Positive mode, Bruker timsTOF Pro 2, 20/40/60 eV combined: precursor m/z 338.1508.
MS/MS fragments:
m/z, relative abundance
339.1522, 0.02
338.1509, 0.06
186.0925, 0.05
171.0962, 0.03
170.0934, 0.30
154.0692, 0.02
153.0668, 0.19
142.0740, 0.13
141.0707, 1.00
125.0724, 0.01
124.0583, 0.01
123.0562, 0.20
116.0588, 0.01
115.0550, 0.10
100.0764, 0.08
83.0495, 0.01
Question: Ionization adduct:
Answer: [M+H]+
Question: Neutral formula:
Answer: C19H19N3O3
Question: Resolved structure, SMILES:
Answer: N(C(=O)Cc1cccc2ccccc12)C1(c2ncon2)CCOCC1
Question: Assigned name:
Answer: 2-(naphthalen-1-yl)-N-[4-(1,2,4-oxadiazol-3-yl)oxan-4-yl]acetamide
